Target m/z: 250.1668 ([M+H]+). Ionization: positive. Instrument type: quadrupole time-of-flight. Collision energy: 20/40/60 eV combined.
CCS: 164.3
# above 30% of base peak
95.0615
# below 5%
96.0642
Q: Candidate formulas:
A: C12H19N5O (+2.3 ppm), C9H20FN5O2 (-2.3 ppm), C12H27NS2 (+4.1 ppm), C11H24ClN3O (-5.1 ppm), C11H23NO5 (+7.6 ppm); 6 CHNOPSFCl formulas within 10 ppm
Q: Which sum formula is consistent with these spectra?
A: C12H19N5O
Q: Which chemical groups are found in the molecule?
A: pyrazole
Q: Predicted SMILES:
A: CC(C)CCc1nnc(NCc2cnn(C)c2)o1
Q: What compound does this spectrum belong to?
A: N-[(1-methyl-1H-pyrazol-4-yl)methyl]-5-(3-methylbutyl)-1,3,4-oxadiazol-2-amine
